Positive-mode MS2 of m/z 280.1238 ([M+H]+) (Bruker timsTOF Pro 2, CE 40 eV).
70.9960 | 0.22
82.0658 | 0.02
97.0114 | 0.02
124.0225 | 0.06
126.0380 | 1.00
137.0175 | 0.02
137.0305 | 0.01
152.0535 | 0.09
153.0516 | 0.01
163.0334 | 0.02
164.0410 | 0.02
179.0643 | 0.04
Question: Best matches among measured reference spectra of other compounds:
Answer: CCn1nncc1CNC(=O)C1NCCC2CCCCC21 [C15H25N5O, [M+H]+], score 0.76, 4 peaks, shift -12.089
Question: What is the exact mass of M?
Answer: 279.1154
Question: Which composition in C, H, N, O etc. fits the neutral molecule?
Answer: C12H17N5OS
Question: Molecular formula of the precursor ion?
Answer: C12H18N5OS+
Question: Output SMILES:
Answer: n1(Cc2csc(CC)n2)cc(CN(C)C(C)=O)nn1
